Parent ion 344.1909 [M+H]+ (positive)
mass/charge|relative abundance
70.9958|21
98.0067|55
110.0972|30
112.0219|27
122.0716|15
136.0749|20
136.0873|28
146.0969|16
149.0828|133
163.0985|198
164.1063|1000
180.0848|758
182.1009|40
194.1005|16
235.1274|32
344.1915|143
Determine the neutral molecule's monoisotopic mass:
343.1831
Write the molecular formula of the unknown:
C18H25N5S
Q: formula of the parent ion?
C18H26N5S+
Determine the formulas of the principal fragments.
180.0848 C10H14NS+; 164.1063 C8H12N4+; 163.0985 C8H11N4+; 149.0828 C7H9N4+; 98.0067 C4H4NS+
Neutral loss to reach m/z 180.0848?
C8H12N4
Substructure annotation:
tertiary amine; thiazole
Compound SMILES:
c1sc(C2CCCCC2)nc1CN1CCn2c(nnc2C2CC2)C1
MS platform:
Bruker timsTOF Pro 2
Which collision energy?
40 eV
CCS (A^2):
180.7
